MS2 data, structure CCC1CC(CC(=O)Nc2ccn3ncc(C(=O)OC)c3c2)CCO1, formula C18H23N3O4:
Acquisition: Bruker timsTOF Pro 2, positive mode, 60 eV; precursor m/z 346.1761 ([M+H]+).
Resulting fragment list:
m/z 191.0639, Int. 4; m/z 177.0535, Int. 11; m/z 163.0500, Int. 13; m/z 161.0340, Int. 4; m/z 160.0510, Int. 100; m/z 158.0364, Int. 15; m/z 155.0086, Int. 5; m/z 153.0109, Int. 19; m/z 133.0625, Int. 13; m/z 132.0567, Int. 25; m/z 127.0123, Int. 6; m/z 125.0156, Int. 14; m/z 121.0772, Int. 4; m/z 105.0454, Int. 10; m/z 81.0695, Int. 4; m/z 67.0538, Int. 6
